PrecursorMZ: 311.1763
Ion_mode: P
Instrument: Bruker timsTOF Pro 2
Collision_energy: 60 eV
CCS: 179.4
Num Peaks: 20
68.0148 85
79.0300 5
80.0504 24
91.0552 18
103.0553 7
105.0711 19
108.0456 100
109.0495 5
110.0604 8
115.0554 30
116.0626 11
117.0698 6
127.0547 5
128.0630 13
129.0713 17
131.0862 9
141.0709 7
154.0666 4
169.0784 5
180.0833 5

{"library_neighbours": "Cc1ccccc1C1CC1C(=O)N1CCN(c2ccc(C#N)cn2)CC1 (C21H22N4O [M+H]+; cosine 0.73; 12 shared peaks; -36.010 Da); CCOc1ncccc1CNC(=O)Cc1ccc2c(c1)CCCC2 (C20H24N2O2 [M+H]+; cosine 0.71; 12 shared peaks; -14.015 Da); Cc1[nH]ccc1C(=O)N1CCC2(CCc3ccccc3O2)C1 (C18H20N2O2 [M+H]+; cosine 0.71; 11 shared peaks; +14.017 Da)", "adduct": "[M+H]+", "formula": "C19H22N2O2", "diagnostic_ions": "91.0552 = benzyl/tropylium", "smiles": "Cc1ccccc1C1CCN(C(=O)c2conc2C2CC2)CC1"}
